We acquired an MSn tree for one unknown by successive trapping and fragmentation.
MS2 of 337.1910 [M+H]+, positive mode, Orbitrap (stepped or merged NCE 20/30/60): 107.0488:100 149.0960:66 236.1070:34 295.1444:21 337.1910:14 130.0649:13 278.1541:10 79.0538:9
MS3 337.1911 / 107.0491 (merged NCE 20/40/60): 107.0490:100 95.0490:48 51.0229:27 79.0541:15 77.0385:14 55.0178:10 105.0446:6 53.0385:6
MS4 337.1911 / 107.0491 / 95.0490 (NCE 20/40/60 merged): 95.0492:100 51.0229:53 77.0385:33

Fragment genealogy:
C21H25N2O2+, minus C14H18N2O gives C7H7O+, minus C gives C6H7O+
{"formula": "C21H24N2O2", "smiles": "CC(C)Oc1cccc(CN(C)C(=O)Cc2c[nH]c3ccccc23)c1"}
